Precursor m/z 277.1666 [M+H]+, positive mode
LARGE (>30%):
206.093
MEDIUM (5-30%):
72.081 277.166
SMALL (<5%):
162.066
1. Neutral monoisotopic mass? 276.1586
2. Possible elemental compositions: C11H21FN4O3 (-1.6 ppm), C14H20N4O2 (+2.5 ppm), C12H25N2O3P (-3.5 ppm), C9H20F4N4O (+7.2 ppm), C13H24O6 (+7.4 ppm); 9 CHNOPSFCl formulas within 10 ppm
3. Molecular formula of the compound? C14H20N4O2
4. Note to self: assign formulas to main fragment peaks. 206.093 C10H12N3O2+; 162.066 C8H8N3O+; 72.081 C4H10N+
5. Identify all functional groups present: urea, pyridine, morpholine
6. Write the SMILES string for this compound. CC1CN(C(=O)Nc2cccnc2N2CCOCC2)C1
7. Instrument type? Bruker timsTOF Pro 2
8. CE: 20 eV
9. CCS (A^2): 163.3
